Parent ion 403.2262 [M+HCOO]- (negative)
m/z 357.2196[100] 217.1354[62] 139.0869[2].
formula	C21H30N2O3
fragments	357.2196 C21H29N2O3-, 217.1354 C13H17N2O-
neutral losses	CH2O2 (formic acid from the adduct) to 357.2196
groups	amide, benzene ring, piperidine
smiles	O=C(NCC1CCCN(C(=O)CCC2CCOCC2)C1)c1ccccc1
instrument	Bruker timsTOF Pro 2
collision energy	20/40/60 eV combined
ccs	198.2
